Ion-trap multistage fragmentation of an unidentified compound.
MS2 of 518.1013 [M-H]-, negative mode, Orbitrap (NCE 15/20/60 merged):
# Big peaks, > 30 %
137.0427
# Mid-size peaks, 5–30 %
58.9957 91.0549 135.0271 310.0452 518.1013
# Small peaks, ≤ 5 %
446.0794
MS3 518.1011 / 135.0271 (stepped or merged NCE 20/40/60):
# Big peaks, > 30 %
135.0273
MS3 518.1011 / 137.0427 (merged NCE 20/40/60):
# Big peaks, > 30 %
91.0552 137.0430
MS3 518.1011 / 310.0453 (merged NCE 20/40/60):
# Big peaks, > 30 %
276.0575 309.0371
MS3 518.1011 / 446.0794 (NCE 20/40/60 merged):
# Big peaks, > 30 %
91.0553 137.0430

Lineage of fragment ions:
C29H25ClNO2S2-, minus C21H18ClNO2S gives C8H7S-
C29H25ClNO2S2-, minus C21H16ClNO2S gives C8H9S-
C29H25ClNO2S2-, minus C11H12O2S gives C18H13ClNS-
C29H25ClNO2S2-, minus C3H4O2 gives C26H21ClNS2-
FORMULA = C29H26ClNO2S2
SMILES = c12cc(Cl)ccc1c(C=Cc1ccc(C(SCCC(=O)O)SCCc3ccccc3)cc1)ccn2
